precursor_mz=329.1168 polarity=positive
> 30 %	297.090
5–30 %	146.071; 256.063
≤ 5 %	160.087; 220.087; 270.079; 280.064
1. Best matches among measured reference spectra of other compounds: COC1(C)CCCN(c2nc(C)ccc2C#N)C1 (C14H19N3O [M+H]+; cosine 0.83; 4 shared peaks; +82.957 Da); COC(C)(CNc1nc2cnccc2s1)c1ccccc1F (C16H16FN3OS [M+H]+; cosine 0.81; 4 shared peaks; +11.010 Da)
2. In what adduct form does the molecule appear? [M+H]+
3. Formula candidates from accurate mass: C17H17ClN4O (+1.3 ppm), C9H15F3N6O4 (-3.5 ppm), C11H18F2N2O7 (+4.0 ppm); 35 CHNOPSFCl formulas within 5 ppm
4. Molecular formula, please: C17H17ClN4O
5. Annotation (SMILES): COC(C)(CNc1ncnc2cnccc12)c1cccc(Cl)c1
6. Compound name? N-[2-(3-Chlorophenyl)-2-methoxypropyl]pyrido[3,4-d]pyrimidin-4-amine
7. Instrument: Orbitrap ID-X
8. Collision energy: NCE 30
